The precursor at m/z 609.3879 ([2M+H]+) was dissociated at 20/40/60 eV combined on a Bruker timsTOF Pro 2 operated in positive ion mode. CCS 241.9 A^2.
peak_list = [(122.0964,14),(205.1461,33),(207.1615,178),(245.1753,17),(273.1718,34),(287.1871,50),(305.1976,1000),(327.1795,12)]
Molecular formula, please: C16H24N4O2
Candidate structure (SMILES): COC1CC1C(=O)N1CCC(c2nnc3n2CCCC3)CC1
